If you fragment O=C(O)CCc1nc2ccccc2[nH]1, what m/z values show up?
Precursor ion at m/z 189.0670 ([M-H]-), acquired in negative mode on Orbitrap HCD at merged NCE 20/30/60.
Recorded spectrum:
117.0455,0.03
130.0533,0.67
143.0611,0.14
145.0765,1.00
162.0432,0.06
171.0558,0.35
189.0664,0.59
